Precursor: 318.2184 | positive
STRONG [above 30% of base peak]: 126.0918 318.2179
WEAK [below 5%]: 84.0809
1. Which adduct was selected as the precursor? [M+H]+
2. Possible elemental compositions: C18H27N3O2 (+2.5 ppm), C8H25F2N9O2 (+3.8 ppm), C13H27F4N3O (+6.6 ppm), C15H31N3O2S (-8.1 ppm), C15H28F5N (-9.7 ppm); 12 CHNOPSFCl formulas within 10 ppm
3. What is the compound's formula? C18H27N3O2
4. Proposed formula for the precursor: C18H28N3O2+
5. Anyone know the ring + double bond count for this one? 7
6. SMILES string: C(c1cccc(OCC)n1)N1CCCC1CN(C(C)=O)C1CC1
7. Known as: N-cyclopropyl-N-({1-[(6-ethoxypyridin-2-yl)methyl]pyrrolidin-2-yl}methyl)acetamide
8. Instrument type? Bruker timsTOF Pro 2
9. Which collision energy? 20 eV
10. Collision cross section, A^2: 174.1
